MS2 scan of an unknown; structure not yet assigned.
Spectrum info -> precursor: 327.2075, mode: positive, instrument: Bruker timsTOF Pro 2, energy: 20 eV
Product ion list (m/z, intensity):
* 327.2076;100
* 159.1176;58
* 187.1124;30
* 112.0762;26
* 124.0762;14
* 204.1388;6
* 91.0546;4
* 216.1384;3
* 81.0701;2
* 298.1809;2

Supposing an [M+H]+ ion, M works out to 327.2075 - 1.0073 = 326.2002 Da.
29 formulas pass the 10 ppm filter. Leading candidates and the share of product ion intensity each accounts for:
C11H28FN6O2P +2.1 ppm, 87%
C20H26N2O2 +2.4 ppm, 100%
C10H27FN8OS -3.2 ppm, 84%
C10H24F2N8O2 +3.7 ppm, 87%
C13H23FN8O +7.2 ppm, 100%
Result: C20H26N2O2 (+2.4 ppm, RDBE 9). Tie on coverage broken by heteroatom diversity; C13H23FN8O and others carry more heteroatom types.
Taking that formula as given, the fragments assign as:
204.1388 C13H18NO+, loss of C7H9NO
187.1124 C13H15O+, loss of C7H12N2O
159.1176 C12H15+, loss of C8H12N2O2
124.0762 C7H10NO+, loss of C13H17NO
112.0762 C6H10NO+, loss of C14H17NO
91.0546 C7H7+, loss of C13H20N2O2; benzyl/tropylium
Suggested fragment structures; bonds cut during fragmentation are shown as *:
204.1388 *NC(=O)C1CCCCC1c1ccccc1
187.1124 *C(=O)C1CCCCC1c1ccccc1
159.1176 *C1CCCCC1c1ccccc1
124.0762 *Cc1c(C)noc1CC
Best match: rac-(1R,2S)-N-[(5-ethyl-3-methyl-1,2-oxazol-4-yl)methyl]-2-phenylcyclohexane-1-carboxamide (C20H26N2O2), SMILES CCc1onc(C)c1CNC(=O)C1CCCCC1c1ccccc1
